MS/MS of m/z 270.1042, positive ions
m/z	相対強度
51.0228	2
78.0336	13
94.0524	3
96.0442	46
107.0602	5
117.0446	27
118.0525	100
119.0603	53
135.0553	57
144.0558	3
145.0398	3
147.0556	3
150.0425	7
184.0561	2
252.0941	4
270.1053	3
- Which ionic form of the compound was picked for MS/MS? [M+H]+
- Exact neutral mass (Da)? 269.0964
- Formula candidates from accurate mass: C7H14ClF2N7 (+0.7 ppm), C15H12FN3O (+1.8 ppm), C13H17FNO2P (-4.3 ppm); 9 CHNOPSFCl formulas within 5 ppm
- Formula: C15H12FN3O
- Proper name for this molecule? N-(4-fluoro-2-methylphenyl)imidazo[1,2-a]pyridine-6-carboxamide
- Elucidated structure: Cc1cc(F)ccc1NC(=O)c1ccc2nccn2c1
- Instrument: Orbitrap ID-X
- Energy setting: NCE 60%
